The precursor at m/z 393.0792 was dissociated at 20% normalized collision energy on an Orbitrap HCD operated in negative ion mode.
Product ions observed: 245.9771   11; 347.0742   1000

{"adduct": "[M+HCOO]-", "formula": "C13H20N2O5S2", "fragments": "347.0742 C13H19N2O5S2-", "smiles": "c1cc(S(N)(=O)=O)cc(S(=O)(=O)NC2CC(OC)C2(C)C)c1"}
